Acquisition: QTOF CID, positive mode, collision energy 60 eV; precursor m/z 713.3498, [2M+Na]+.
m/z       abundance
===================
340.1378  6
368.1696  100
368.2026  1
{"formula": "C17H23N5O3", "fragments": "368.1696 C17H23N5NaO3+; 340.1378 C15H19N5NaO3+", "smiles": "CCOc1nccc(C)c1C(=O)N(C)CC1OCCC1c1ncn[nH]1"}
